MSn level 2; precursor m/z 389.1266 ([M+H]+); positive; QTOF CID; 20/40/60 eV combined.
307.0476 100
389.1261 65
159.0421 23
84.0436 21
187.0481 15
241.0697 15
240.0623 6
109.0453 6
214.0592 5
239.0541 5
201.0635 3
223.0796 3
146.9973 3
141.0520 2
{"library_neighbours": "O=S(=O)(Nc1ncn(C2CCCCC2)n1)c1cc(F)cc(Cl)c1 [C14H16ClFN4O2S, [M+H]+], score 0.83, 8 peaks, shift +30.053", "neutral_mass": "388.1181", "candidate_formulas": "C18H17FN4O5 (+2.6 ppm), C16H19F3N4O2S (+3.2 ppm), C18H17F5N2O2 (-4.4 ppm); 153 CHNOPSFCl formulas within 10 ppm", "formula": "C16H19F3N4O2S", "groups": "sulfonamide, benzene ring, trifluoromethyl", "smiles": "Cc1cc(C(F)(F)F)ccc1S(=O)(=O)Nc1ncn(C2CCCCC2)n1"}
